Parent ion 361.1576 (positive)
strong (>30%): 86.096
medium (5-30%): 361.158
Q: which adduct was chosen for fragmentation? [M+H]+
Formulas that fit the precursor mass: C17H26FO5P (+0.4 ppm), C19H24N2O3S (-1.2 ppm), C9H20ClF3N10 (-2.7 ppm); 43 CHNOPSFCl formulas within 5 ppm
MolecularFormula: C19H24N2O3S
What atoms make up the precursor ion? C19H25N2O3S+
Assigned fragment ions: 86.096 C5H12N+
Identify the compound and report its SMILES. c1ccc(-c2cc(C(=O)OC)c(NC(=O)CCN(CC)CC)s2)cc1
Which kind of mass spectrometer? Orbitrap ID-X
Which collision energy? 20% (normalized)
